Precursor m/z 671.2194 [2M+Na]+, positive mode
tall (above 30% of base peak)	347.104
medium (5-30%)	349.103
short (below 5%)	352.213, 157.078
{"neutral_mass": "324.1144", "formula": "C15H20N2O4S", "smiles": "CN(C)C(=O)C1CCN(S(=O)(=O)c2cccc3c2OCC3)C1", "instrument": "Bruker timsTOF Pro 2", "collision_energy": "stepped 20/40/60 eV", "ccs": "250.8"}
